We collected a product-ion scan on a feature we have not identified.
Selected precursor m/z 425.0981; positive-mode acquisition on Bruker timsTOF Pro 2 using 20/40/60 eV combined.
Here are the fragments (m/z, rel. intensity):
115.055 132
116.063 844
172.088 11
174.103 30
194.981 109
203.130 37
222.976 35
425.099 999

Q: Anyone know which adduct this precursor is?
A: [M+H]+
Q: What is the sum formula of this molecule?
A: C21H21BrN4O
Q: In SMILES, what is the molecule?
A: O=C(N1CCCC(c2nnc3ccccn23)C1)C1(c2cccc(Br)c2)CC1
